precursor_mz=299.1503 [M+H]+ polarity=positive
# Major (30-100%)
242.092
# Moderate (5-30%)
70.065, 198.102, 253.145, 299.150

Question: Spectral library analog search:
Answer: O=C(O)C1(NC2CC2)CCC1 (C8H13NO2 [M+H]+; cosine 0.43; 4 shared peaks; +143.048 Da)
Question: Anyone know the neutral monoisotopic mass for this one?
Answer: 298.1430
Question: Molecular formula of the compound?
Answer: C16H18N4O2
Question: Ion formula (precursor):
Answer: C16H19N4O2+
Question: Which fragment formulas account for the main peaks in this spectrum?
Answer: 253.145 C15H17N4+; 242.092 C13H12N3O2+; 198.102 C12H12N3+
Question: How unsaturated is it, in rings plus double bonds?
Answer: 10
Question: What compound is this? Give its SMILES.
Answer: CN1CCN(c2nc(C(=O)O)cc(-c3ccccc3)n2)CC1
Question: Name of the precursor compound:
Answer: 2-(4-methylpiperazin-1-yl)-6-phenylpyrimidine-4-carboxylic acid
Question: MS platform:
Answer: Orbitrap ID-X
Question: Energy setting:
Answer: 30% (normalized)
